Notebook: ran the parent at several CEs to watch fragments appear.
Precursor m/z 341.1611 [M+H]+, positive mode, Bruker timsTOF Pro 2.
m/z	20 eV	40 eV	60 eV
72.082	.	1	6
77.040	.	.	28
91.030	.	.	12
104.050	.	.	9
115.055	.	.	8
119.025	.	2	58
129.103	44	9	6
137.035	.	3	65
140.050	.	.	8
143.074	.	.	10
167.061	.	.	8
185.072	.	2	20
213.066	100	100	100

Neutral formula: C18H20N4O3
2D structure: N(CC(=O)N1CCCC1)C(=O)Nc1ccnc(Oc2ccccc2)c1
